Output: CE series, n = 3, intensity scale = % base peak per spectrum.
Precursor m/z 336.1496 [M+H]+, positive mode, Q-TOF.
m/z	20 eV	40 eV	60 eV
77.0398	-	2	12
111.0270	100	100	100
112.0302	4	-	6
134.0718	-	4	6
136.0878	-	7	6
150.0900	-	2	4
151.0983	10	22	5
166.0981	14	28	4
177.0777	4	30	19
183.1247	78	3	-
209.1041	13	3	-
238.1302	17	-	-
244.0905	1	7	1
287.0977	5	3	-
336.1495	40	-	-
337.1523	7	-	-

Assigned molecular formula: C15H21N5O2S
Top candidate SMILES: COCc1nc2n(n1)CCCC2NC(=O)NCc1sccc1C
